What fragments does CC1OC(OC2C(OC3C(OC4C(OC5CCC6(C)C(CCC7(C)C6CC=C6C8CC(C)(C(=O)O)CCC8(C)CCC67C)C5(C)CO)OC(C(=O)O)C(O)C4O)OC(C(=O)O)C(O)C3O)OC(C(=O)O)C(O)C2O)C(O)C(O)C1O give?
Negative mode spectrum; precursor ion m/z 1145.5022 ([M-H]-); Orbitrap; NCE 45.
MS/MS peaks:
++ 5-30%: m/z 89.024; 99.008; 133.014; 339.090
+++ above 30% of base peak: m/z 71.013; 72.993; 85.029; 113.024; 321.081
